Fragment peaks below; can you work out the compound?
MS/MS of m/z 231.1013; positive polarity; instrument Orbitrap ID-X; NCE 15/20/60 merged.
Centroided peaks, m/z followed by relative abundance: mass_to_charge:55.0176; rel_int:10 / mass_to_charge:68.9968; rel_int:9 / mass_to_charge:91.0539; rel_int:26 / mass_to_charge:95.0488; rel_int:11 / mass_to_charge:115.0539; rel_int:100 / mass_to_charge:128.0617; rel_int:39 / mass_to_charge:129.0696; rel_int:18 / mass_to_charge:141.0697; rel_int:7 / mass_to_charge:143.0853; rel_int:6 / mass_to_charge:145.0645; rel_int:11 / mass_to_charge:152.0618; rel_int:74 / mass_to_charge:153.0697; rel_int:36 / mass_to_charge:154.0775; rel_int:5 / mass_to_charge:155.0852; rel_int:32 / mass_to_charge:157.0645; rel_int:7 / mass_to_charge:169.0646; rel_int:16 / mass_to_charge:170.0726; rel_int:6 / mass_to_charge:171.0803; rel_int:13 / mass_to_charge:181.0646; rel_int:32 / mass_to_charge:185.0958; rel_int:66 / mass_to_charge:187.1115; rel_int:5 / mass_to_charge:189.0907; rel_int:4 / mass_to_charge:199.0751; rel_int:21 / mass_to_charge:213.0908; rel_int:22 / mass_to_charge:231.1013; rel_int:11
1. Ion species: [M+H]+
2. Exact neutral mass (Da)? 230.0943
3. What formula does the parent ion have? C14H15O3+
4. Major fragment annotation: 185.0958 C13H13O+, 153.0697 C12H9+, 152.0618 C12H8+, 128.0617 C10H8+, 115.0539 C9H7+
5. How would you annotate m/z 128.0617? C10H8+
6. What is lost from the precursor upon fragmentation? CH2O2 (formic acid (or H2O + CO)) to 185.0958
7. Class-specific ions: 91.0539 = benzyl/tropylium
8. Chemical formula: C14H14O3
9. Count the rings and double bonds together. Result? 8
10. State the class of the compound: Phenylpropanoids and polyketides > Kavalactones
11. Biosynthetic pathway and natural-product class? Shikimates and Phenylpropanoids / Styrylpyrones / Kavalactones and derivatives
12. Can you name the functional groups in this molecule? lactone; methoxy; benzene ring
13. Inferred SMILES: COC1=CC(=O)OC(C=Cc2ccccc2)C1
14. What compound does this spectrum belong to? Kawain
